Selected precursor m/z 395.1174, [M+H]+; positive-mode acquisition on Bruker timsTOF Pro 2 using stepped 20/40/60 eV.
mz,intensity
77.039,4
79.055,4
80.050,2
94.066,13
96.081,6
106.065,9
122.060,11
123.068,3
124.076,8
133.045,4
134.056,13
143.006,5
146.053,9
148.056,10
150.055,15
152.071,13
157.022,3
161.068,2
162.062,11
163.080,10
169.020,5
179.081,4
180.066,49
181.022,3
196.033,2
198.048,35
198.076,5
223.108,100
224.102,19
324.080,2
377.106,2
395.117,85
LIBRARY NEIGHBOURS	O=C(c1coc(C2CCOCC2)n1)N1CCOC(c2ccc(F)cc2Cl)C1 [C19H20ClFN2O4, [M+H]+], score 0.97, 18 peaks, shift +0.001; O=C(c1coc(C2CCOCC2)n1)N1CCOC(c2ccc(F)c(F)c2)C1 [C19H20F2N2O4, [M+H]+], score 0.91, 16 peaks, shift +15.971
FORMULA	C19H20ClFN2O4
FRAGMENTS	223.108 C11H15N2O3+, 198.048 C10H10ClFN+, 180.066 C9H10NO3+
SMILES	O=C(c1coc(C2CCOCC2)n1)N1CCOC(c2ccc(F)c(Cl)c2)C1
